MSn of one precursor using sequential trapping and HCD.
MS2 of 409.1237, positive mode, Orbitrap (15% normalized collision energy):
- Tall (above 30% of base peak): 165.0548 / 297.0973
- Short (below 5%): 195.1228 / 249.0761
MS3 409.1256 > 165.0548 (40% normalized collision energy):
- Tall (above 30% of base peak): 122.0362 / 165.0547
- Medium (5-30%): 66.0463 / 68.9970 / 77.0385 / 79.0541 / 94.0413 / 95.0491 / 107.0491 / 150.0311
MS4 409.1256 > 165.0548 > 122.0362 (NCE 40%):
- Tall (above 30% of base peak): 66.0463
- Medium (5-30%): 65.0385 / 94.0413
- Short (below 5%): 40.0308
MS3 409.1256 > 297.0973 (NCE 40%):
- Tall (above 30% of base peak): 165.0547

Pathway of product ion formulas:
C18H21N2O9+ -(C9H12N2O6)-> C9H9O3+ -(C2H3O)-> C7H6O2+
C18H21N2O9+ -(C4H4N2O2)-> C14H17O7+
Question: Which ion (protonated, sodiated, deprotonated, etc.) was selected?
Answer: [M+H]+
Question: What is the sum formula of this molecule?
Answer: C18H20N2O9
Question: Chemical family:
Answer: Pyrimidine nucleosides
Question: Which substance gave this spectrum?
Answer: Kipukasin H
Question: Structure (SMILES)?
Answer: COc1cc(O)cc(C)c1C(=O)OC1C(O)C(CO)OC1n1ccc(=O)[nH]c1=O
Question: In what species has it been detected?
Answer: Aspergillus versicolor
